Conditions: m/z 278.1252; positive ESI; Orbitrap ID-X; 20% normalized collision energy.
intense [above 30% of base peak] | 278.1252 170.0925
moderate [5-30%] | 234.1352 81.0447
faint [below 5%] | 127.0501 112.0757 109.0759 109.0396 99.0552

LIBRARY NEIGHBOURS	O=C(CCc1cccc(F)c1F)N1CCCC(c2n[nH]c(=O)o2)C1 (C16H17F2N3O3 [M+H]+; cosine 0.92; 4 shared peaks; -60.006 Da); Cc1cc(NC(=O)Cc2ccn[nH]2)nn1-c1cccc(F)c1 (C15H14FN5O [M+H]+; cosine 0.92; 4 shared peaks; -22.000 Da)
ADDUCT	[M+H]+
FORMULA	C12H15N5O3
FRAGMENTS	234.1352 C11H16N5O+; 170.0925 C7H12N3O2+; 109.0396 C5H5N2O+; 99.0552 C4H7N2O+; 81.0447 C4H5N2+
RDBE	8
SMILES	O=C(Cc1ccn[nH]1)N1CCC(c2n[nH]c(=O)o2)CC1
